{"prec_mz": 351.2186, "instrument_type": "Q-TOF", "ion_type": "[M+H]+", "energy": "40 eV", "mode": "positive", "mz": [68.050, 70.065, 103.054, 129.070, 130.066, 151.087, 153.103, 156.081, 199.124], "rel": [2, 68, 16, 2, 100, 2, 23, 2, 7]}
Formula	C21H26N4O
Smiles	CC(c1ccc(C#N)cc1)N1CCC(Oc2ccnc(CN(C)C)c2)C1
